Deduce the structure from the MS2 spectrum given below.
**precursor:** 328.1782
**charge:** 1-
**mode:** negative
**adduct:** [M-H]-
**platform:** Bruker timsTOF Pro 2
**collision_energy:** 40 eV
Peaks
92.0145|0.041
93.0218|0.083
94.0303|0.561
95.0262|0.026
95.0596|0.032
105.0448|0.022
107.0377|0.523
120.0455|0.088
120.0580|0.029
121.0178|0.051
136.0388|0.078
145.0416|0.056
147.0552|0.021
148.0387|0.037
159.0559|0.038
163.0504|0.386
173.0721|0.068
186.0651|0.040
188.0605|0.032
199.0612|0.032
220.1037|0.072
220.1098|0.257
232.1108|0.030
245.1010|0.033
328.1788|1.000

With [M-H]- as the ion type, we get M = 328.1782 + 1.0073 = 329.1855.
At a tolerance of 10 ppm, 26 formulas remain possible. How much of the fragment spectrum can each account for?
C17H23N5O2 +0.9 ppm, 97%
C14H24FN5O3 -2.6 ppm, 91%
C12H24ClN9 +3.5 ppm, 89%
C15H22F3N5 +8.3 ppm, 92%
The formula C17H23N5O2 best accounts for the observed fragments, at +0.9 ppm and RDBE 9.
Consistent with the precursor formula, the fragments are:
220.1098 C11H14N3O2-, loss of C6H8N2
173.0721 C10H9N2O-, loss of C7H13N3O
163.0504 C8H7N2O2-, loss of C9H15N3
145.0416 C8H5N2O-, loss of C9H17N3O
136.0388 C7H6NO2-, loss of C10H16N4
120.0455 C7H6NO-, loss of C10H16N4O
94.0303 C5H4NO-, loss of C12H18N4O
Fragmentation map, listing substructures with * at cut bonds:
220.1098 *N1CCCN(C(=O)c2cccnc2O)CC1
94.0303 *c1cccnc1O
So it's O=C(c1cccnc1O)N1CCCN(Cc2nccn2CC)CC1, which fits C17H23N5O2.
